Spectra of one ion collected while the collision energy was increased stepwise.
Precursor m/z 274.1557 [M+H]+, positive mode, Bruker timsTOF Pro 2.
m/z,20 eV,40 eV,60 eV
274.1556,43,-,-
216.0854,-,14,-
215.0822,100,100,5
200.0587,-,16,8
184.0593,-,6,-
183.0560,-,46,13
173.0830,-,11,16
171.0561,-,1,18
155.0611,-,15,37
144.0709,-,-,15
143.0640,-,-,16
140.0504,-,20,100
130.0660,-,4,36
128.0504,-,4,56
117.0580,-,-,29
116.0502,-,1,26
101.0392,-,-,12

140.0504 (C10H6N+) becomes the base peak at high energy, while 215.0822 (C12H11N2O2+) holds that role at low energy.
1. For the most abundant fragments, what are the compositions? 215.0822 C12H11N2O2+, 200.0587 C11H8N2O2+, 183.0560 C11H7N2O+, 173.0830 C11H11NO+, 171.0561 C10H7N2O+, 155.0611 C10H7N2+, 144.0709 C9H8N2+, 140.0504 C10H6N+
2. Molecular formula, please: C15H19N3O2
3. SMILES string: c12ccccc1nc(OC)cc2CNC(=O)N(C)CC
4. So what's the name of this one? 3-ethyl-1-[(2-methoxyquinolin-4-yl)methyl]-3-methylurea
